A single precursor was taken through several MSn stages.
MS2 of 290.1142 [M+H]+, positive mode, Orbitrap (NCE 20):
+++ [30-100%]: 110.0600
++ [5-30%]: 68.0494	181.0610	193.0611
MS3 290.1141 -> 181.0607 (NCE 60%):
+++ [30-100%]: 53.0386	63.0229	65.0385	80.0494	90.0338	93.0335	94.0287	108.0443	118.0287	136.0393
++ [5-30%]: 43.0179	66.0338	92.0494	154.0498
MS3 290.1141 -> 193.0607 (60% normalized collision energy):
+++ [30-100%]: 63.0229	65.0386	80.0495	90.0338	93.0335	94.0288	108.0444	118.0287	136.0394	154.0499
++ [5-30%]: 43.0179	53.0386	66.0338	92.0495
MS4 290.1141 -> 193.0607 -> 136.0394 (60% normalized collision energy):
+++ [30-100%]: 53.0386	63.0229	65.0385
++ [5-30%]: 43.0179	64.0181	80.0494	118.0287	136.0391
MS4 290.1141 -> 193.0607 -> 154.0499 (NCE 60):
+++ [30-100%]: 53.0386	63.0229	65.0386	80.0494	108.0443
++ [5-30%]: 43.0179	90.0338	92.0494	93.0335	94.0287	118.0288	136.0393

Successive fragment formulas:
C14H16N3O4+ -(C6H7NO)-> C8H9N2O3+
C14H16N3O4+ -(C5H7NO)-> C9H9N2O3+ -(C2H3NO)-> C7H6NO2+
C14H16N3O4+ -(C5H7NO)-> C9H9N2O3+ -(C2HN)-> C7H8NO3+
Q: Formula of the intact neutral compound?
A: C14H15N3O4
Q: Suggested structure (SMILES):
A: Cc1nc(C(=O)NCc2c(C)noc2C)ccc1C(=O)O
